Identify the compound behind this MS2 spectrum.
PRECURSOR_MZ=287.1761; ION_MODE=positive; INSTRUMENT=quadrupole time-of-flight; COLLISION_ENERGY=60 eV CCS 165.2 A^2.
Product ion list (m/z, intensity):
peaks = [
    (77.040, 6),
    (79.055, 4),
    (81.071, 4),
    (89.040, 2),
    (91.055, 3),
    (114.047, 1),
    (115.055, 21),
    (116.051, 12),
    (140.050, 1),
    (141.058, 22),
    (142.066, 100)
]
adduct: [M+H]+
neutral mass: 286.1681
formula: C17H22N2O2
smiles: OCCC1(NCc2cccc3cccnc23)CCOCC1
